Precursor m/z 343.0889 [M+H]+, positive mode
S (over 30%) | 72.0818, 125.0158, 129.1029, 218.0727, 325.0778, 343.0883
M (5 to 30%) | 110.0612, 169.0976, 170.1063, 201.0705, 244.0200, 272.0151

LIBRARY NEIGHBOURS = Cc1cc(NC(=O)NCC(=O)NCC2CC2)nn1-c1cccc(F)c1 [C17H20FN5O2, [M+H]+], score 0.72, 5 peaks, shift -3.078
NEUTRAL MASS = 342.0805
CANDIDATE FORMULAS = C15H19ClN2O3S (+3.3 ppm), C17H17ClF2O3 (-5.3 ppm), C10H13F3N4O6 (+8.5 ppm); 104 CHNOPSFCl formulas within 10 ppm
FORMULA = C15H19ClN2O3S
PRECURSOR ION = C15H20ClN2O3S+
FRAGMENTS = 325.0778 C15H18ClN2O2S+, 272.0151 C11H11ClNO3S+, 129.1029 C6H13N2O+, 125.0158 C7H6Cl+, 72.0818 C4H10N+
NEUTRAL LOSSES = H2O (water) to 325.0778, C4H9N (pyrrolidine) to 272.0151
DIAGNOSTIC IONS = 125.0158 = chlorobenzyl
SMILES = O=C(CS(=O)Cc1ccccc1Cl)NCC(=O)N1CCCC1
INSTRUMENT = Bruker timsTOF Pro 2
COLLISION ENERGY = 20 eV
CCS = 176.3
